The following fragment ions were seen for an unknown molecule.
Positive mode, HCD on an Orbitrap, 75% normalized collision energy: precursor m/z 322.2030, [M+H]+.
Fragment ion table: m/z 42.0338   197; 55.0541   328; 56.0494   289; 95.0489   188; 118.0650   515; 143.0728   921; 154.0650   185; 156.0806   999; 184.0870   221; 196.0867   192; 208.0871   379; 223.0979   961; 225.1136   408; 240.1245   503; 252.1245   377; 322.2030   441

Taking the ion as [M+H]+, the neutral mass is 322.2030 - 1.0073 = 321.1957 Da.
Tolerance 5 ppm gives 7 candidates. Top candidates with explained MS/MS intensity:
C19H23N5 +1.2 ppm, 97%
C16H24FN5O -2.4 ppm, 52%
C11H27N7O2S +3.2 ppm, 57%
Of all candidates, C19H23N5 explains the product ions best (+1.2 ppm, RDBE 11).
Explaining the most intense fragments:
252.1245 C14H14N5+, loss of C5H10
240.1245 C13H14N5+, loss of C6H10
225.1136 C13H13N4+, loss of C6H11N
223.0979 C13H11N4+, loss of C6H13N
208.0871 C13H10N3+, loss of C6H14N2
56.0494 C3H6N+, loss of C16H18N4
55.0541 C4H7+, loss of C15H17N5
Observed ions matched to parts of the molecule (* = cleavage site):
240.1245 *N(*)c1nnc(C)c2c(C)n(-c3ccccc3)nc12
225.1136 *c1nnc(C)c2c(C)n(-c3ccccc3)nc12
223.0979 *c1nnc(C)c2c(C)n(-c3ccccc3)nc12
Pretty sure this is Cc1nnc(N2CCC(C)CC2)c2nn(-c3ccccc3)c(C)c12 - formula checks out as C19H23N5.
Positional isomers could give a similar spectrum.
